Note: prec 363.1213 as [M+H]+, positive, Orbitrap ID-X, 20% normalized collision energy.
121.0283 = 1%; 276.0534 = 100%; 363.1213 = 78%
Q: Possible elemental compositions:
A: C12H20Cl2N8O (+0.9 ppm), C17H19ClN4O3 (-1.5 ppm), C10H16ClFN10O2 (+2.8 ppm), C17H22Cl2F2N2 (+3.3 ppm), C11H22F3N4O2PS (-3.6 ppm); 58 CHNOPSFCl formulas within 5 ppm
Q: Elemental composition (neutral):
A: C17H19ClN4O3
Q: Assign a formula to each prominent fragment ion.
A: 276.0534 C13H11ClN3O2+
Q: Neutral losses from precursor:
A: C4H9NO (morpholine) to 276.0534
Q: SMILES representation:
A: N1(C(=O)c2ccc(NC(=O)c3c(Cl)cnn3CC)cc2)CCOCC1
Q: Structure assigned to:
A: 4-chloro-1-ethyl-N-[4-(morpholin-4-ylcarbonyl)phenyl]-1H-pyrazole-5-carboxamide
